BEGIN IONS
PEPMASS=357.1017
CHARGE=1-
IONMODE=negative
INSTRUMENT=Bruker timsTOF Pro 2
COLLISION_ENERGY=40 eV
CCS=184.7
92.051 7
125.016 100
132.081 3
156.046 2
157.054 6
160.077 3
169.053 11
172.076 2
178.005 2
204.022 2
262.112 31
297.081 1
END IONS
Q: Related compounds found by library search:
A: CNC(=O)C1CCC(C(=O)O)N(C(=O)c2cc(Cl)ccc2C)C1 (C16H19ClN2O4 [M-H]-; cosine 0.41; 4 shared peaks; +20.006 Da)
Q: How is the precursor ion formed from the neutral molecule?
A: [M-H]-
Q: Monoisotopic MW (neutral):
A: 358.1084
Q: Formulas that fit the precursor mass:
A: C11H21Cl2FN6O2 (+0.8 ppm), C14H22ClF3N2OS (-1.0 ppm), C19H19ClN2O3 (+1.6 ppm), C13H24Cl2N2O5 (+7.7 ppm), C16H23ClN2O3S (-7.9 ppm); 105 CHNOPSFCl formulas within 10 ppm
Q: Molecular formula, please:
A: C19H19ClN2O3
Q: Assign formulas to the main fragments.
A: 262.112 C17H14N2O-, 132.081 C9H10N-, 125.016 C7H6Cl-, 92.051 C6H6N-
Q: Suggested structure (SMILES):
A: CN(Cc1c(Cl)cccc1C(=O)O)C1CCN(c2ccccc2)C1=O
